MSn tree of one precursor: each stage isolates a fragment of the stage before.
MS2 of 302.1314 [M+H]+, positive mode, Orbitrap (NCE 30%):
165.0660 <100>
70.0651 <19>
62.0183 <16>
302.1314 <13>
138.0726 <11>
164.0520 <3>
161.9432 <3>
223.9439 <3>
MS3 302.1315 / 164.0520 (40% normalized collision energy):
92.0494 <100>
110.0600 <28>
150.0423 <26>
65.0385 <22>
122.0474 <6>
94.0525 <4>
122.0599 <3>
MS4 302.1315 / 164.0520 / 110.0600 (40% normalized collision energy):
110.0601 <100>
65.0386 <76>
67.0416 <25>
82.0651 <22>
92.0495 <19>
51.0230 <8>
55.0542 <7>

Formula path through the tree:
C13H18F2N3O3+, minus C7H10N2O gives C6H8F2NO2+, minus F2O gives C6H8NO+
Formula: C13H17F2N3O3
Smiles: COc1ccc(C)nc1NC(=O)N1CCC(OC(F)F)C1
Name: (3R)-3-(difluoromethoxy)-N-(3-methoxy-6-methylpyridin-2-yl)pyrrolidine-1-carboxamide
